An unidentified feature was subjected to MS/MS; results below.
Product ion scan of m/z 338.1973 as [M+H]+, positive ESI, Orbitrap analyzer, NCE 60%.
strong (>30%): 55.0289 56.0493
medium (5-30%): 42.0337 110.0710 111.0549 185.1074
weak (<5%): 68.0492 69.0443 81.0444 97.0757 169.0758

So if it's [M+H]+, the molecule itself is 338.1973 - 1.0073 = 337.1900 Da.
5 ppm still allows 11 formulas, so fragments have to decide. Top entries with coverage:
C19H23N5O -0.7 ppm, 100%
C11H27N7O3S +1.2 ppm, 99%
C11H25ClFN9 -1.6 ppm, 93%
C16H24FN5O2 -4.1 ppm, 99%
Preferred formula C19H23N5O -- -0.7 ppm, RDBE 11, strongest fragment support.
Explaining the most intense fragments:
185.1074 C12H13N2+, loss of C7H11N3O
111.0549 C5H7N2O+, loss of C14H17N3
110.0710 C5H8N3+, loss of C14H16N2O
81.0444 C4H5N2+, loss of C15H19N3O
69.0443 C3H5N2+, loss of C16H19N3O
68.0492 C4H6N+, loss of C15H18N4O
56.0493 C3H6N+, loss of C16H18N4O
55.0289 C2H3N2+, loss of C17H21N3O
42.0337 C2H4N+, loss of C17H20N4O
ID: CC(C)c1noc(CN2CC(n3c(C4CC4)nc4ccccc43)C2)n1  FORMULA: C19H23N5O
